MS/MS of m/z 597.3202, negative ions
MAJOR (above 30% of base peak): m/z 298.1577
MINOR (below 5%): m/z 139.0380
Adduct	[2M-H]-
Formula	C17H21N3O2
Instrument	Bruker timsTOF Pro 2
Collision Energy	40 eV
Ccs	251.4
